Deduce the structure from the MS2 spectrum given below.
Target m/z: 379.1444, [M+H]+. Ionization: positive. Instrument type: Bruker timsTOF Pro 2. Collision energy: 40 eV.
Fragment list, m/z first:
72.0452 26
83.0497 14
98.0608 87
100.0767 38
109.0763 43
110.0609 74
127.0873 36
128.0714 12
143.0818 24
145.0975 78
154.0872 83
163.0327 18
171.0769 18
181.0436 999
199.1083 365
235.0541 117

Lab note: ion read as [M+H]+, so M = 379.1444 - 1.0073 = 378.1371 Da.
Of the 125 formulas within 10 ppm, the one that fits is C17H22N4O4S (+2.5 ppm, RDBE 9).
Given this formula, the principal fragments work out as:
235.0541 C11H11N2O2S+, loss of C6H12N2O2
199.1083 C9H15N2O3+, loss of C8H8N2OS
181.0436 C8H9N2OS+, loss of C9H14N2O3
154.0872 C8H12NO2+, loss of C9H11N3O2S
98.0608 C5H8NO+, loss of C12H15N3O3S
Portions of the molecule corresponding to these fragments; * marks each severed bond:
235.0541 *C(=O)CCn1cnc2sc(C)c(C)c2c1=O
199.1083 *CCC(=O)N1CCC(O)(C(N)=O)CC1
181.0436 *n1cnc2sc(C)c(C)c2c1=O
154.0872 *CCC(=O)N1CCC(*)(O)CC1
The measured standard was 1-(3-{5,6-dimethyl-4-oxo-3H,4H-thieno[2,3-d]pyrimidin-3-yl}propanoyl)-4-hydroxypiperidine-4-carboxamide (C17H22N4O4S), SMILES Cc1sc2ncn(CCC(=O)N3CCC(O)(C(N)=O)CC3)c(=O)c2c1C.
